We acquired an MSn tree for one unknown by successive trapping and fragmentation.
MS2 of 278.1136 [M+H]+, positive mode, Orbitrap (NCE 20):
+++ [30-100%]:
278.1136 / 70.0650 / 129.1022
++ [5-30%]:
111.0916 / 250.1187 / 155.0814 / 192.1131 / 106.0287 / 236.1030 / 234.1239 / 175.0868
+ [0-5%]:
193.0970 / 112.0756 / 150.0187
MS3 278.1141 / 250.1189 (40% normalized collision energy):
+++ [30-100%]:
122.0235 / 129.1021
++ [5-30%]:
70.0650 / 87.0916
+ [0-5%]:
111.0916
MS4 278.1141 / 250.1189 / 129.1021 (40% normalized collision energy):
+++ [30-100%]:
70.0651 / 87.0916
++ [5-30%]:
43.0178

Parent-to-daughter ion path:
C13H16N3O4+, minus CO gives C12H16N3O3+, minus C6H3NO2 gives C6H13N2O+
- Which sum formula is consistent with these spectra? C13H15N3O4
- Structure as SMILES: C(C)(=O)NC1CCN(C(=O)c2ccc(C(=O)O)nc2)C1
